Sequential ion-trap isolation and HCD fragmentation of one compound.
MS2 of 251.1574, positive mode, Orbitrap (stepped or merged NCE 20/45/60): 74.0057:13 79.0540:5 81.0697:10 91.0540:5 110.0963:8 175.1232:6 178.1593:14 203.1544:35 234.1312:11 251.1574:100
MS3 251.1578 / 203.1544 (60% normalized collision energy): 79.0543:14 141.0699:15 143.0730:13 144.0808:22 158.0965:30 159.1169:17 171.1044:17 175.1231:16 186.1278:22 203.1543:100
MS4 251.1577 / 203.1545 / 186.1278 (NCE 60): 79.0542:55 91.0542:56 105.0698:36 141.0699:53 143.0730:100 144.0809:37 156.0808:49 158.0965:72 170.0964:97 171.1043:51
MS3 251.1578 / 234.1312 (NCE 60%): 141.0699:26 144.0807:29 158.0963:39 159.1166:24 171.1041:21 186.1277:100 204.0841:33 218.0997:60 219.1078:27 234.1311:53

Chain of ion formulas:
C14H23N2S+, minus CH4S gives C13H19N2+, minus H3N gives C13H16N+
C14H23N2S+, minus H3N gives C14H20NS+
{"adduct": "[M+H]+", "formula": "C14H22N2S", "smiles": "CSC1=NC2(CCCCC2)C2=C(CCCC2)N1"}
